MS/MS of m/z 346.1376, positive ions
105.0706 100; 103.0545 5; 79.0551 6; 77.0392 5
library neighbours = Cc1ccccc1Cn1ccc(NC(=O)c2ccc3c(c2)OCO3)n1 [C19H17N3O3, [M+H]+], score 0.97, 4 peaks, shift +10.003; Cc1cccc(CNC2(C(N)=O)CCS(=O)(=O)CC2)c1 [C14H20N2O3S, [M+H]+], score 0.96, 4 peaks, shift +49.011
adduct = [M+H]+
neutral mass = 345.1289
candidate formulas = C18H20FN3OS (-2.3 ppm), C13H23F3NO4P (-3.9 ppm), C18H17F2N3O2 (+4.2 ppm), C15H24ClN3O2S (+7.4 ppm); 67 CHNOPSFCl formulas within 10 ppm
formula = C18H17F2N3O2
precursor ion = C18H18F2N3O2+
smiles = Cc1ccc(CN2CCC(NC(=O)c3ncc(F)cc3F)C2=O)cc1
instrument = Bruker timsTOF Pro 2
collision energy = 40 eV
ccs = 181.7
